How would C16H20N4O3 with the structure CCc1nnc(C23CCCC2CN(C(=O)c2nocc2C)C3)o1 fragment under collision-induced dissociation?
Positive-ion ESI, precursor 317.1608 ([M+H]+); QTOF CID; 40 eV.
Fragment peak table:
ProductMz, Abundance
110.024, 100
179.118, 31
178.103, 22
93.071, 21
191.118, 19
99.056, 18
97.040, 15
206.129, 15
108.081, 14
261.135, 14
234.124, 13
177.103, 10
114.067, 9
317.161, 9
232.109, 9
81.071, 8
110.097, 8
163.087, 8
165.103, 7
135.092, 7
CCS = 173.4
